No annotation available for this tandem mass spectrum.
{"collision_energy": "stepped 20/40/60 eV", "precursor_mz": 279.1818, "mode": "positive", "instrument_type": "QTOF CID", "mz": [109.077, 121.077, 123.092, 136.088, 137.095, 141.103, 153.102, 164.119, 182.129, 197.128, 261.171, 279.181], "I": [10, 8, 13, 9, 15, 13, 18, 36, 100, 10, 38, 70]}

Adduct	[M+H]+
Formula	C14H22N4O2
Groups	amide; secondary amine; morpholine; pyrazole
Smiles	Cn1cc(C2(C)CN(C(=O)CNC3CC3)CCO2)cn1
